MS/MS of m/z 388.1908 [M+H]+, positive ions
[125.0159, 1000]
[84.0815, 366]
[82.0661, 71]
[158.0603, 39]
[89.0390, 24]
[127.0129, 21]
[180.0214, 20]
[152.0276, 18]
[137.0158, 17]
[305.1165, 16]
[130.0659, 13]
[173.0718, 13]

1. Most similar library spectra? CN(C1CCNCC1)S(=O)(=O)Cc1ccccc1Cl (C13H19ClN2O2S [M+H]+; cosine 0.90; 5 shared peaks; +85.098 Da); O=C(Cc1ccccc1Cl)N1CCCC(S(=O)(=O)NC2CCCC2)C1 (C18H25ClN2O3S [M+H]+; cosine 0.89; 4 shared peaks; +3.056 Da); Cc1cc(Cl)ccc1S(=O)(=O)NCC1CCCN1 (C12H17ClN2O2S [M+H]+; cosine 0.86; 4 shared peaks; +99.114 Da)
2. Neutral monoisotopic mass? 387.1826
3. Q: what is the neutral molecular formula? C20H26ClN5O
4. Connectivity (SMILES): O=C(c1cn(C2CCNCC2)nn1)N(Cc1ccccc1Cl)C1CCCC1
5. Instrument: Bruker timsTOF Pro 2
6. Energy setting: 40 eV
7. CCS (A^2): 192.2
